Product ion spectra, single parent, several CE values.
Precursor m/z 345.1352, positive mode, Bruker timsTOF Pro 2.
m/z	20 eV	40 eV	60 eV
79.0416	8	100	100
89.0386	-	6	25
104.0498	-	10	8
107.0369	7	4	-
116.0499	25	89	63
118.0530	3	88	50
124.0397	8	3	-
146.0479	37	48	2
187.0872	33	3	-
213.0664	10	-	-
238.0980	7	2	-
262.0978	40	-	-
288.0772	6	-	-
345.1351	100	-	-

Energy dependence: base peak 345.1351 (C20H17N4O2+) at low CE -> 79.0416 (C5H5N+) at high CE.
Which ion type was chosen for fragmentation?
[M+H]+
Write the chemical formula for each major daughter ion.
262.0978 C16H12N3O+, 213.0664 C12H9N2O2+, 146.0479 C8H6N2O+, 118.0530 C7H6N2+, 116.0499 C8H6N+, 89.0386 C7H5+, 79.0416 C5H5N+
What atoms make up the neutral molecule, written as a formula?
C20H16N4O2
SMILES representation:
C(=C)CN(Cc1cccc(C#N)c1)C(=O)c1cc(-c2ccncc2)on1
